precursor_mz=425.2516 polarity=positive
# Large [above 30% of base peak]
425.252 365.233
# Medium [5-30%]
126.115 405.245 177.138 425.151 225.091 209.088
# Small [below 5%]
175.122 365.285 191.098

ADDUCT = [M+H]+
NEUTRAL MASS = 424.2450
CANDIDATE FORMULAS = C21H35F3O5 (+1.6 ppm), C22H31F3N4O (-1.6 ppm), C19H32N6O5 (+2.1 ppm), C17H34F2N6O2S (+2.6 ppm), C22H37ClN4S (+3.7 ppm); 34 CHNOPSFCl formulas within 5 ppm
FORMULA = C22H31F3N4O
NEUTRAL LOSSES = FH (hydrogen fluoride) to 405.245
RDBE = 8
SMILES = CC(C)N1CCN(CC#CCOC2CCN(c3ccc(C(F)(F)F)nc3)CC2)CC1
INSTRUMENT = Orbitrap ID-X
COLLISION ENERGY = NCE 20%
